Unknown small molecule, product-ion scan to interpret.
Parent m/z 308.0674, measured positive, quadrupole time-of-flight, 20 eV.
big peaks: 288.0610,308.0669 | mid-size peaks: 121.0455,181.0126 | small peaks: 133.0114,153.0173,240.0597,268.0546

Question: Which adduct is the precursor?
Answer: [M+H]+
Question: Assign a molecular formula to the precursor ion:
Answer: C14H12F2N3OS+
Question: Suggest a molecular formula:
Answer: C14H11F2N3OS
Question: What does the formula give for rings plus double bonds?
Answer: 10
Question: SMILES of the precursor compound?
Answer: Cn1cc(-c2nc(-c3ccccc3OC(F)F)cs2)cn1
